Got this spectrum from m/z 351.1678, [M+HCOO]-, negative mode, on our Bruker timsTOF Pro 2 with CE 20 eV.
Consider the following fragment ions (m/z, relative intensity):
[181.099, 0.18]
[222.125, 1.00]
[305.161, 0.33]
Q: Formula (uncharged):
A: C15H22N4O3
Q: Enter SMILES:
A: C=CCNC(=O)N1CCN(C(=O)Cc2c(C)noc2C)CC1
